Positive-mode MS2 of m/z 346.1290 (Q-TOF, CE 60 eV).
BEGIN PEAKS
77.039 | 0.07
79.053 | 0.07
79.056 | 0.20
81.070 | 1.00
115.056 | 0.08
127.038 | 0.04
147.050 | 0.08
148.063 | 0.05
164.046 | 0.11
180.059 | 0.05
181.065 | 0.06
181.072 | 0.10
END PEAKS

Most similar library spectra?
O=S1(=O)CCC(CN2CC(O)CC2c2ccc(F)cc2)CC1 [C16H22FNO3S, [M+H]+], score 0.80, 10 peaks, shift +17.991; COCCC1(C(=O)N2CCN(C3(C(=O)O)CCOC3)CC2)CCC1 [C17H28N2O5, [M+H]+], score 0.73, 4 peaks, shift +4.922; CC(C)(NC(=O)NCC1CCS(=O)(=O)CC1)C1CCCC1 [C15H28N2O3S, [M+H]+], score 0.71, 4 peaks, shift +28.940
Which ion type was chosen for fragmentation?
[M+H]+
Elemental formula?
C16H21F2NO3S
Telltale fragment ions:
77.039 = phenyl
Deduced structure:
O=S1(=O)CCC(CN2CC(O)CC2c2ccc(F)c(F)c2)CC1
Name:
4-{[2-(3,4-difluorophenyl)-4-hydroxypyrrolidin-1-yl]methyl}-1lambda6-thiane-1,1-dione
